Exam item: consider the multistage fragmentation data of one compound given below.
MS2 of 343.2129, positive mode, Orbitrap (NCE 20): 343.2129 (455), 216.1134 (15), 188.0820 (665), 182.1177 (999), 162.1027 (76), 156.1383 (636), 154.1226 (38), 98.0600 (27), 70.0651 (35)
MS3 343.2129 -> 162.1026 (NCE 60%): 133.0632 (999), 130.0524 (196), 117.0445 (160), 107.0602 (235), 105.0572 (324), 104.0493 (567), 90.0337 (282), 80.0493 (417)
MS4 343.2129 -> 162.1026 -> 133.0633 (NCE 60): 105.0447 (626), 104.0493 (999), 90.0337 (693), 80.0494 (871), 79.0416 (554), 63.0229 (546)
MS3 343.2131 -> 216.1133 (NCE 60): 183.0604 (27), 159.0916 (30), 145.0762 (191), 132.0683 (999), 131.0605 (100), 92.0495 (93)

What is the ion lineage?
C19H27N4O2+ -(C10H15NO2)-> C9H12N3+ -(C2H5)-> C7H7N3+
C19H27N4O2+ -(C7H13NO)-> C12H14N3O+
ADDUCT	[M+H]+
FORMULA	C19H26N4O2
SMILES	C(C)n1ncc2ccc(NC(=O)N3CCCC3C3CCOCC3)cc21
